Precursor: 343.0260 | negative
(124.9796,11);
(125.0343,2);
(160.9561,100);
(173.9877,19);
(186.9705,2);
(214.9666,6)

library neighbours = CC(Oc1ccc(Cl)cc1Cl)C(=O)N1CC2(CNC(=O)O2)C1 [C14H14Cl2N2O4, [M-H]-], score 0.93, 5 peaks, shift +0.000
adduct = [M-H]-
neutral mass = 344.0331
candidate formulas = C14H14Cl2N2O4 (+0.6 ppm), C18H13FO2S2 (-2.4 ppm), C11H15Cl2FN2O5 (-2.7 ppm), C12H10ClF5N2O2 (-5.3 ppm), C14H9N4O5P (+6.5 ppm); 133 CHNOPSFCl formulas within 10 ppm
formula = C14H14Cl2N2O4
groups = amide; carbamate; benzene ring; aryl chloride
smiles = CC(Oc1ccc(Cl)c(Cl)c1)C(=O)N1CC2(CNC(=O)O2)C1
instrument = Bruker timsTOF Pro 2
collision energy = 40 eV
ccs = 175.6
